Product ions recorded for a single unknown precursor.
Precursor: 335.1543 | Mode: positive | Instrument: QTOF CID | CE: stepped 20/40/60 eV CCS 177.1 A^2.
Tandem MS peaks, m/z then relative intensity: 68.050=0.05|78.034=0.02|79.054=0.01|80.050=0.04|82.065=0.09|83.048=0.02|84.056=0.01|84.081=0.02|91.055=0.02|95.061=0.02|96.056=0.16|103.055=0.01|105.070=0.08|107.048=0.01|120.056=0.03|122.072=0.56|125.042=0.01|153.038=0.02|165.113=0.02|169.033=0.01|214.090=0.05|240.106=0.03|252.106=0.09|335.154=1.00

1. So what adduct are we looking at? [M+H]+
2. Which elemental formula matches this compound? C16H22N4O2S
3. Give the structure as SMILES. Cc1ccc(C)c(S(=O)(=O)CCNC2CCc3ncnn3C2)c1
